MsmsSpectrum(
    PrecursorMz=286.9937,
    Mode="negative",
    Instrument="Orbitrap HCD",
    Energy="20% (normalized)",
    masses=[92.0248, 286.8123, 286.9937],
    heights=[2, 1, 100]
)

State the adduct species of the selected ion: [M-H]-. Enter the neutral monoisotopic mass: 288.0011. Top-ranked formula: C12H9BrN4. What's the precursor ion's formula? C12H8BrN4-. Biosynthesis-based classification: Alkaloids > Histidine alkaloids > Imidazole alkaloids. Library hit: 4-(5-bromo-1H-indol-3-yl)pyrimidin-2-amine. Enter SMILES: Nc1nccc(-c2c[nH]c3ccc(Br)cc23)n1. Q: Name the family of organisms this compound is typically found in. Polyclinidae.
